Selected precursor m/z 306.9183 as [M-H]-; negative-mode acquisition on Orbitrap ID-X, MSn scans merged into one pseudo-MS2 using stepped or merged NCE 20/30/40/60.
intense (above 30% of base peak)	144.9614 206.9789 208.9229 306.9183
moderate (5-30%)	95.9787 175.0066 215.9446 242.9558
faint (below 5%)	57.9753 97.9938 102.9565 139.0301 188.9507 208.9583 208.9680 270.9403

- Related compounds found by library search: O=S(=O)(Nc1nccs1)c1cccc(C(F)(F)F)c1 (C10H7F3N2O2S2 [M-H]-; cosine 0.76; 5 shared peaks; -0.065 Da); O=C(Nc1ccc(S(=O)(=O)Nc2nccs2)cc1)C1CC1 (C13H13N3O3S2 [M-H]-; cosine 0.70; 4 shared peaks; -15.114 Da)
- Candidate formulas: C9H6Cl2N2O2S2 (+2.6 ppm), C7H2ClF4O5P (-2.8 ppm), C7H3Cl2N4O4P (-4.3 ppm), C7H8Cl2FO4PS (+4.5 ppm), C7H2ClFN4O3S2 (+4.8 ppm); 16 CHNOPSFCl formulas within 5 ppm
- MolecularFormula: C9H6Cl2N2O2S2
- Canonical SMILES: O=S(=O)(Nc1nccs1)c1cc(Cl)ccc1Cl
